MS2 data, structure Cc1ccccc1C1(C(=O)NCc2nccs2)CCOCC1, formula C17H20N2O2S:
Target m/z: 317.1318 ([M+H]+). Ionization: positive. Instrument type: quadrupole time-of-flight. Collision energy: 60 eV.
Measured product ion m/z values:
DOMINANT (over 30%) at m/z 91.055, 105.070, 115.055, 117.071, 119.086, 131.086, 142.078.
INTERMEDIATE (5 to 30%) at m/z 130.078.
Collision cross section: 174.2
